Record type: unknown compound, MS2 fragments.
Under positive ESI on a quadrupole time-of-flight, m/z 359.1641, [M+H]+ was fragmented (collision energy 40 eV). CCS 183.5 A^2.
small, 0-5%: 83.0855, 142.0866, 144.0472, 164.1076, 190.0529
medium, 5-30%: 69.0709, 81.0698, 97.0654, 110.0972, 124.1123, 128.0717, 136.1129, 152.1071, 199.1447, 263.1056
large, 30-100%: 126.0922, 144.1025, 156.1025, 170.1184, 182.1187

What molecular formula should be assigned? C16H26N2O5S
Molecular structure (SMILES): CCC1C(C(=O)O)CCN1S(=O)(=O)C1CN(C(=O)C2CCCC2)C1
